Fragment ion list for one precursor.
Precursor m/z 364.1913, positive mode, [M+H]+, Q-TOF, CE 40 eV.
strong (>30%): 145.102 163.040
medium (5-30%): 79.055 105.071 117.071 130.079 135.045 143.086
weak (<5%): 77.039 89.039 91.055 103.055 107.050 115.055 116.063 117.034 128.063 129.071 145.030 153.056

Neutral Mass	363.1834
Precursor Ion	C23H26NO3+
Fragments	163.040 C9H7O3+, 145.102 C11H13+, 130.079 C10H10+, 117.071 C9H9+, 105.071 C8H9+
Diagnostic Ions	91.055 = benzyl/tropylium
Formula	C23H25NO3
Rdbe	12
Groups	carboxylic acid, amide, benzene ring
Smiles	C1(N(C(=O)c2ccc(CC(=O)O)cc2)C2CC2)CC(c2ccccc2C)C1
